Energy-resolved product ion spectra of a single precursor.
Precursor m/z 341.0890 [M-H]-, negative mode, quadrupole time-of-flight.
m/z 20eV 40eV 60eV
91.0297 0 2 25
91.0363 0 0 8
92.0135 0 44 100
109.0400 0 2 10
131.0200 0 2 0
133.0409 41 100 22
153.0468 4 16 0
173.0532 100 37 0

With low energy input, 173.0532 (C7H7F2N2O-) is the prominent product ion; with high energy input, 92.0135 (C5H2NO-) is.
Proposed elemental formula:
C14H16F2N4O2S
Structure, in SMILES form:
CC(CNC(=O)Nc1cccc(OCC(F)F)n1)c1nccs1
